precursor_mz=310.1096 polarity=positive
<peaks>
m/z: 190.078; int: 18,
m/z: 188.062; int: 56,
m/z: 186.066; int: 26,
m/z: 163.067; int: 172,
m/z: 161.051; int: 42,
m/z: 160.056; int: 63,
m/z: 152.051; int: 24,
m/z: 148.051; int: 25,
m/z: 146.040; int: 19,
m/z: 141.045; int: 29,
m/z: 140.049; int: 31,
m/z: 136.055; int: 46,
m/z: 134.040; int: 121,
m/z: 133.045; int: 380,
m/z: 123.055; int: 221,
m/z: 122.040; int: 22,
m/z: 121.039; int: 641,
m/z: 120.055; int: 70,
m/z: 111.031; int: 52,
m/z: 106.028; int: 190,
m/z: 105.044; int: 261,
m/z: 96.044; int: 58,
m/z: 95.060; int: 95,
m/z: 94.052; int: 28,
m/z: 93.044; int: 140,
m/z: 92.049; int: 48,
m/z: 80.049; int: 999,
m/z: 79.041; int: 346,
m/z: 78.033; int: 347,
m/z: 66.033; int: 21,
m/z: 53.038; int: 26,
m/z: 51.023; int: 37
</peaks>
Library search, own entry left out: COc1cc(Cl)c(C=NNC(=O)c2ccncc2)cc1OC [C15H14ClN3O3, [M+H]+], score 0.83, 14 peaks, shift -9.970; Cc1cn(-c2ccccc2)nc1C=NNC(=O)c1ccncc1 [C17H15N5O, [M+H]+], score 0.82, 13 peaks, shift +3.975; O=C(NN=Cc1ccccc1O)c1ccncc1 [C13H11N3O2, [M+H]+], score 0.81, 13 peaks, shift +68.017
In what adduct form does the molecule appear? [M+H]+
Q: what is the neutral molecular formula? C16H12FN5O
Proposed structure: O=C(NN=Cc1cn[nH]c1-c1ccc(F)cc1)c1ccncc1
Common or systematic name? N'-{[3-(4-fluorophenyl)-1H-pyrazol-4-yl]methylene}isonicotinohydrazide
Instrument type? Orbitrap ID-X
CE: NCE 60
